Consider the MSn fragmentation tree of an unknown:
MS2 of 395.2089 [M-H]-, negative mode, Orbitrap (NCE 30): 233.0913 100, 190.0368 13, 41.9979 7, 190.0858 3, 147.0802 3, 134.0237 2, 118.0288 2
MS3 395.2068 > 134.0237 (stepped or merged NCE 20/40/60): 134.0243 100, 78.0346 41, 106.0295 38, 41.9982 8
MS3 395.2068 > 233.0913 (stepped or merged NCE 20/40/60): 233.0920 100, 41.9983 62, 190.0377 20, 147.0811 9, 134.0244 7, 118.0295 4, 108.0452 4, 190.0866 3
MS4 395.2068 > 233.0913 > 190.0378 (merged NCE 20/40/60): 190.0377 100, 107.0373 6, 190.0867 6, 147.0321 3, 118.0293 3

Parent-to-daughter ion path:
C22H27N4O3- -(C10H14N2)-> C12H13N2O3- -(C3H7)-> C9H6N2O3-
formula	C22H28N4O3
smiles	CC(C)C(NC(=O)N1CCN(c2ccccc2)CC1)C(=O)Nc1ccc(O)cc1
